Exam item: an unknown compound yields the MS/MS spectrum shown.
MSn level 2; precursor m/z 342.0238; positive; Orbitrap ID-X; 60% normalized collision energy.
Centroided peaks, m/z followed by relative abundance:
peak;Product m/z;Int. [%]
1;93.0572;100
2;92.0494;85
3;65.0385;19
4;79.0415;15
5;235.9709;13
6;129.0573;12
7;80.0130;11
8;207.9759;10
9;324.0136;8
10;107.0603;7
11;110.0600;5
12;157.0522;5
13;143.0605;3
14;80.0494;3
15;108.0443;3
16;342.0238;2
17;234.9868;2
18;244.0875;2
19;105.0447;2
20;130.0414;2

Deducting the [M+H]+ adduct from the precursor gives 342.0238 - 1.0073 = 341.0165 Da.
The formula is C16H12BrN3O (+0.4 ppm, RDBE 12).
Peak-by-peak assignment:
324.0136 C16H11BrN3+, loss of water (H2O)
143.0605 C9H7N2+, loss of C7H6BrNO
93.0572 C6H7N+, loss of C10H6BrN2O
92.0494 C6H6N+, loss of C10H7BrN2O
80.0130 C4H2NO+, loss of C12H11BrN2
79.0415 C5H5N+, loss of C11H8BrN2O
Matched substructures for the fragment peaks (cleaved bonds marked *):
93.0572 *Cc1cccnc1
92.0494 *Cc1cccnc1
79.0415 *c1cccnc1
Compound: O=c1ccc(-c2cccc(Br)c2)nn1Cc1cccnc1; Formula: C16H12BrN3O
